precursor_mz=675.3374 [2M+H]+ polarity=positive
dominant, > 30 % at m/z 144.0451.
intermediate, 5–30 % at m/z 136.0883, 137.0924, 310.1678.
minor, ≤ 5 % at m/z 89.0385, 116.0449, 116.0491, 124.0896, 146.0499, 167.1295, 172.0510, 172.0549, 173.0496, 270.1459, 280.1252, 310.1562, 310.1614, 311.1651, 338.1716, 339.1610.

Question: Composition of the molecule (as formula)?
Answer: C17H19N7O
Question: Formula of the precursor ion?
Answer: C34H39N14O2+
Question: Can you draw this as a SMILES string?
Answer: CN(Cc1nnc(C2CC2)n1C)C(=O)c1ccc(-n2ccnn2)cc1
Question: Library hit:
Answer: N-[(5-cyclopropyl-4-methyl-4H-1,2,4-triazol-3-yl)methyl]-N-methyl-4-(1H-1,2,3-triazol-1-yl)benzamide
Question: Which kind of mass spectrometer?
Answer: Bruker timsTOF Pro 2
Question: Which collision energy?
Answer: 60 eV
Question: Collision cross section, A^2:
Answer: 252.9
